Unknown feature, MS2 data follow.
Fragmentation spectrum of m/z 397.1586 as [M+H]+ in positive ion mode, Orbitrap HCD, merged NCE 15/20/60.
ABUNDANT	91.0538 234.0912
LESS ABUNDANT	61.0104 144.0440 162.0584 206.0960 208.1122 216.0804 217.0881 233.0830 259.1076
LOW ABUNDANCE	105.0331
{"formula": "C22H24N2O3S", "smiles": "COC(=O)C(CCSC)NC(=O)c1cc2ccccc2n1Cc1ccccc1"}
